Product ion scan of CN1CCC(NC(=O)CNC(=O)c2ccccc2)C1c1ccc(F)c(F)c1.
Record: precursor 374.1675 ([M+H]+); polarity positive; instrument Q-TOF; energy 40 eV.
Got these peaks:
**major** 105.034 [C7H5O+] 196.094 [C11H12F2N+]
**moderate** 77.039 [C6H5+] 134.061 170.079 [C9H10F2N+]
**minor** 153.052 [C9H7F2+] 165.051 [C10H7F2+] 182.079 [C10H10F2N+] 194.079 [C11H10F2N+] 213.120 [C11H15F2N2+] 223.105 [C12H13F2N2+]
CCS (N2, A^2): 188.5
